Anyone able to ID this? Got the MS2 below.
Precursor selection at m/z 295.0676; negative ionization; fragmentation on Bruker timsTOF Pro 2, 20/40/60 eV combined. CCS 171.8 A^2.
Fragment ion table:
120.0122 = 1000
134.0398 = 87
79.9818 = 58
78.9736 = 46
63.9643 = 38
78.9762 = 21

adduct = [M-H]-
formula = C12H13FN4O2S
smiles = O=S(=O)(NCc1cn(-c2ccc(F)cc2)nn1)C1CC1
name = N-{[1-(4-fluorophenyl)-1H-1,2,3-triazol-4-yl]methyl}cyclopropanesulfonamide
